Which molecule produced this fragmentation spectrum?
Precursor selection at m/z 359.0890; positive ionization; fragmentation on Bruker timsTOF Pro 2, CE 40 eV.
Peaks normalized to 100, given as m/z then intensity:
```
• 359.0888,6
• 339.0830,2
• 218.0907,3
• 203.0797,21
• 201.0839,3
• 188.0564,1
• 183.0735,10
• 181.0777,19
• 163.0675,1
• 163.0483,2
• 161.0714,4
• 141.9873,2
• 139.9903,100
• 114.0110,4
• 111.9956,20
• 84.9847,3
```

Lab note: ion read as [M+H]+, so M = 359.0890 - 1.0073 = 358.0817 Da.
Formula: C15H14ClF3N4O, +2.5 ppm, RDBE 9 (one of 134 candidates at 10 ppm).
Fragment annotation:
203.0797 C9H10F3N2+, loss of C6H5ClN2O
161.0714 C9H9N2O+, loss of C6H6ClF3N2
139.9903 C6H3ClNO+, loss of C9H12F3N3
114.0110 C5H5ClN+, loss of C10H10F3N3O
Explained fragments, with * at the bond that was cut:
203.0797 *CCCC(C*)c1ncc(C(F)(F)F)[nH]1
139.9903 *C(=O)c1ccncc1Cl
114.0110 *c1ccncc1Cl
Confirmed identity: 3-chloro-4-{3-[5-(trifluoromethyl)-1H-imidazol-2-yl]piperidine-1-carbonyl}pyridine, C15H14ClF3N4O, C1(c2ncc(C(F)(F)F)[nH]2)CCCN(C(=O)c2ccncc2Cl)C1
